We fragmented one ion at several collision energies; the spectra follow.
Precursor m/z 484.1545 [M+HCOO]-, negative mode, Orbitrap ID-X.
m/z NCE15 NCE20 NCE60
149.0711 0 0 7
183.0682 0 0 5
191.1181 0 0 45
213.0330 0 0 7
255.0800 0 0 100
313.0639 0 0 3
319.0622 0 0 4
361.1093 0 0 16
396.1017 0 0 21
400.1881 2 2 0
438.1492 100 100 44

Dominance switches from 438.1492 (C23H24N3O4S-) to 255.0800 (C11H15N2O3S-) across the collision energy range.
{"formula": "C23H25N3O4S", "smiles": "CC(C)N1CCCn2cc(S(=O)(=O)Nc3ccc(Oc4ccccc4)cc3)cc2C1=O", "name": "1-OXO-N-(4-PHENOXYPHENYL)-2-(PROPAN-2-YL)-1H,2H,3H,4H,5H-PYRROLO[1,2-A][1,4]DIAZEPINE-8-SULFONAMIDE"}
